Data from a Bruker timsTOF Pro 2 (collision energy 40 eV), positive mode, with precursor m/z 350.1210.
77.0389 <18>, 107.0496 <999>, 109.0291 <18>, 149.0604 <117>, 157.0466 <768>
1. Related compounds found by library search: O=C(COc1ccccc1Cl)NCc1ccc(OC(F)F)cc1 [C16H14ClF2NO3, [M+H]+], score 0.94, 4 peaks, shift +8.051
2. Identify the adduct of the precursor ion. [M+H]+
3. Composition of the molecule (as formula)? C18H17F2NO4
4. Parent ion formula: C18H18F2NO4+
5. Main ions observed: 157.0466 C8H7F2O+; 107.0496 C7H7O+
6. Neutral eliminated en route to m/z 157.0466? C10H11NO3
7. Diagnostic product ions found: 107.0496 = hydroxybenzyl
8. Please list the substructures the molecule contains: amide, benzene ring
9. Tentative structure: CC1Oc2ccccc2OC1C(=O)NCc1ccc(OC(F)F)cc1
